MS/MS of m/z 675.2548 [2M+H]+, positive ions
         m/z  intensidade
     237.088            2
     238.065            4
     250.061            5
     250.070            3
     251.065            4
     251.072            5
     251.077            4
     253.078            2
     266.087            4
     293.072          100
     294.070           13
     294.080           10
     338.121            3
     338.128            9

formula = C19H16FN3O2
fragments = 293.072 C17H10FN2O2+
smiles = CN(C)C(=O)c1cccc(NC(=O)c2cnc3ccc(F)cc3c2)c1
name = N-[3-(dimethylcarbamoyl)phenyl]-6-fluoroquinoline-3-carboxamide
instrument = Bruker timsTOF Pro 2
collision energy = 60 eV
ccs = 256.4
